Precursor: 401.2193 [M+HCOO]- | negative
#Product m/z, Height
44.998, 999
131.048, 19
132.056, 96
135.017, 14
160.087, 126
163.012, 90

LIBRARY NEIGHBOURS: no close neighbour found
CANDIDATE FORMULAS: C20H28N4O2 (-0.4 ppm), C12H32N6O4S (+1.5 ppm), C19H32O6 (+3.4 ppm); 17 CHNOPSFCl formulas within 5 ppm
FORMULA: C20H28N4O2
FRAGMENTS: 160.087 C9H10N3-, 132.056 C7H6N3-
GROUPS: amide, pyridine, pyrazole
SMILES: c12nc(C)c(C(=O)NC3CCC4(CCOCC4)CC3)cc1cnn2CC
INSTRUMENT: Orbitrap ID-X
COLLISION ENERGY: NCE 60
